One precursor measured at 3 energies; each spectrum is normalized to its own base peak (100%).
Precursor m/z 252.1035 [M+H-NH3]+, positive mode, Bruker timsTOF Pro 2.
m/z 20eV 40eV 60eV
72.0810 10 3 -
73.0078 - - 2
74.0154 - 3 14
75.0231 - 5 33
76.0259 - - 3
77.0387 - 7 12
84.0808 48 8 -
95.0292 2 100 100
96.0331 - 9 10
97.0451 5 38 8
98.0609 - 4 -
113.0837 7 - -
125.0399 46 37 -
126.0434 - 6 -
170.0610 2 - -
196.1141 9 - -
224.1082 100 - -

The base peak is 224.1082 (C12H15FNO2+) when the collision energy is low and 95.0292 (C6H4F+) when it is high.
{"formula": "C13H17FN2O3", "smiles": "CC(C)(CNC(=O)COc1cccc(F)c1)C(N)=O"}
